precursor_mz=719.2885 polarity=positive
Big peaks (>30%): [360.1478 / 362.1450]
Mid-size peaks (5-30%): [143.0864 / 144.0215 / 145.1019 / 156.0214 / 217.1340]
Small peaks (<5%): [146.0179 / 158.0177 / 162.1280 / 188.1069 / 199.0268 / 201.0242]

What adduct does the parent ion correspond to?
[2M+H]+
Write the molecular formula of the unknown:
C19H22ClN3O2
Proposed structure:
COc1ncc(CNC(=O)N2CC(Cc3cccc(C)c3)C2)cc1Cl
MS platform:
Bruker timsTOF Pro 2
CE:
40 eV
CCS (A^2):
261.9
